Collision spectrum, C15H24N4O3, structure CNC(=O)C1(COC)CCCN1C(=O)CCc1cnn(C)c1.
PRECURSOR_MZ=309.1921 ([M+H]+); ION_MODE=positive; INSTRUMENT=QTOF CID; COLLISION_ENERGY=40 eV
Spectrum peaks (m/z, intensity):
# s >30%
114.0918 [C6H12NO+]
# m 5-30%
82.0659 [C5H8N+] 95.0608 [C5H7N2+]
# w <5%
85.0657 [C5H9O+]
